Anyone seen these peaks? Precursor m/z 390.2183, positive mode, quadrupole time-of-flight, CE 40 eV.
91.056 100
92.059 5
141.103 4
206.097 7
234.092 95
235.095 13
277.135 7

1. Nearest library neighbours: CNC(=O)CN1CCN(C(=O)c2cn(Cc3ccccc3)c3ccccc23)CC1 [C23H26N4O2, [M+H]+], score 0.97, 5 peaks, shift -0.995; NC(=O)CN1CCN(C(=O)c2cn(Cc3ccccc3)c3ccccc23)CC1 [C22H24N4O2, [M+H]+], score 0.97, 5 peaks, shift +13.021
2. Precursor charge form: [M+H]+
3. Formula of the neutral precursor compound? C24H27N3O2
4. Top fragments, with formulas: 277.135 C18H17N2O+; 234.092 C16H12NO+; 206.097 C15H12N+; 141.103 C7H13N2O+; 91.056 C7H7+
5. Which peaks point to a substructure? 91.056 = benzyl/tropylium
6. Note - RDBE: 13
7. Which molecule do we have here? 1-[4-(1-benzyl-1H-indole-3-carbonyl)-3,3-dimethylpiperazin-1-yl]ethan-1-one
8. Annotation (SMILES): CC(=O)N1CCN(C(=O)c2cn(Cc3ccccc3)c3ccccc23)C(C)(C)C1
